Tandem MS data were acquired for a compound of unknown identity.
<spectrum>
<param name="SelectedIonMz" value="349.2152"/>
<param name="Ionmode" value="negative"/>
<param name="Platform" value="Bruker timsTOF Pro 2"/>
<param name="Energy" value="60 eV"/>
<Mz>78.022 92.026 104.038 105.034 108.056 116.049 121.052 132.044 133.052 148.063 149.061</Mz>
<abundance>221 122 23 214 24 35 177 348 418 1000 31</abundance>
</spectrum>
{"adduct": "[M-H]-", "neutral_mass": "350.2219", "precursor_ion": "C20H25N6-", "fragments": "148.063 C6H6N5-; 133.052 C6H5N4-; 132.044 C6H4N4-; 121.052 C5H5N4-", "formula": "C20H26N6", "rdbe": "11", "groups": "tertiary amine, benzene ring, piperidine", "name": "3-methyl-N-({2-[(3-methylpiperidin-1-yl)methyl]phenyl}methyl)-[1,2,4]triazolo[4,3-b]pyridazin-6-amine", "smiles": "C(Nc1ccc2nnc(C)n2n1)c1ccccc1CN1CCCC(C)C1"}
